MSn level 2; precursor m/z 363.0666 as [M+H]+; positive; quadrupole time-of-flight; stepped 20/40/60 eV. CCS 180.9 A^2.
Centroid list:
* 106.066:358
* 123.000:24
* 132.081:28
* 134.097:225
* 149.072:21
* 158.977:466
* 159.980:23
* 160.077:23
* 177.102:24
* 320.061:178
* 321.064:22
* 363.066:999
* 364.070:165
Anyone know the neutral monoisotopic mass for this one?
362.0589
Precursor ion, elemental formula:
C18H17Cl2N2O2+
Exercise: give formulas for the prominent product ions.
320.061 C17H16Cl2NO+; 158.977 C7H5Cl2+; 134.097 C9H12N+; 106.066 C7H8N+
Which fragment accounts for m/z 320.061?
C17H16Cl2NO+
What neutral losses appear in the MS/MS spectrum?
CHNO (isocyanic acid) to 320.061
Best-fit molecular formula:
C18H16Cl2N2O2
Compute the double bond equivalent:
11
Detected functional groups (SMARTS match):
amide, benzene ring, aryl chloride
Putative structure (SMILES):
NC(=O)c1cccc2c1CCCN2C(=O)Cc1ccc(Cl)cc1Cl
